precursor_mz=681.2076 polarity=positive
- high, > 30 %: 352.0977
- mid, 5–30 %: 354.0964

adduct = [2M+Na]+
formula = C18H19NO3S
fragments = 352.0977 C18H19NNaO3S+
instrument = Bruker timsTOF Pro 2
collision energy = 20 eV
ccs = 258.8
